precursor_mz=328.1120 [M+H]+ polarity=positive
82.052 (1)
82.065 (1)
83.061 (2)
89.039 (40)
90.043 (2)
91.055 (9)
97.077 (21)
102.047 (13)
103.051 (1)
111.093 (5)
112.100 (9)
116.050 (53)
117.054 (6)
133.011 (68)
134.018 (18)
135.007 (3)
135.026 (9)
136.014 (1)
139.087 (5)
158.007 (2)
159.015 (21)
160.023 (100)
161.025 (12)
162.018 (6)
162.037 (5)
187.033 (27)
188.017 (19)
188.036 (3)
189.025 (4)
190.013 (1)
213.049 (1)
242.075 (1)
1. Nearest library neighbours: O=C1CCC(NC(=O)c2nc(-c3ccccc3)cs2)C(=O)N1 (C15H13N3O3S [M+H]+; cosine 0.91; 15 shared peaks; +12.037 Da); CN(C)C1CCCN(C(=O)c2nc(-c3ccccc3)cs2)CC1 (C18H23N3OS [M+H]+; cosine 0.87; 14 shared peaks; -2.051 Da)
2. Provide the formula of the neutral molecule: C17H17N3O2S
3. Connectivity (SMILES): O=C(c1nc(-c2ccccc2)cs1)N1CCN(C2CC2)C(=O)C1
4. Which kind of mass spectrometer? Bruker timsTOF Pro 2
5. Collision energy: 60 eV
6. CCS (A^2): 173.1
